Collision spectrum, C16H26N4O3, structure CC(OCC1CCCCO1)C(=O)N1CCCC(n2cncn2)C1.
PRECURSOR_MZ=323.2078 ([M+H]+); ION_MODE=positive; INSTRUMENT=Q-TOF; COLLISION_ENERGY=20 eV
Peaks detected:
84.0813 8 C5H10N+
99.0810 14 C6H11O+
143.1075 22 C8H15O2+
153.1144 8 C7H13N4+
179.1303 8 C9H15N4+
225.1354 9 C10H17N4O2+
254.1754 26 C14H24NO3+
323.2077 100 C16H27N4O3+
Collision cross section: 172.8
